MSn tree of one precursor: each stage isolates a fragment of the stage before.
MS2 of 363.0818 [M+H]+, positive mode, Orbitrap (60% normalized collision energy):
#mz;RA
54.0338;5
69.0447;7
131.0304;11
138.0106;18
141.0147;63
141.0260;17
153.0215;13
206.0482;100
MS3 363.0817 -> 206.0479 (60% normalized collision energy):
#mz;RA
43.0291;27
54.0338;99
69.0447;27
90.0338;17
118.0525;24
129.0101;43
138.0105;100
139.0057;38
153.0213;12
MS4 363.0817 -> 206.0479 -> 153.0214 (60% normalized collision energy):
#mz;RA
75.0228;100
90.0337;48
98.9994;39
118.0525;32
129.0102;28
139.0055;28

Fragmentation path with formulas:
C17H14ClF2N4O+ -(C7H5F2NO)-> C10H9ClN3+ -(C3H3N)-> C7H6ClN2+
formula	C17H13ClF2N4O
smiles	O=C(NCCc1nc(-c2ccc(Cl)cc2)n[nH]1)c1cc(F)cc(F)c1
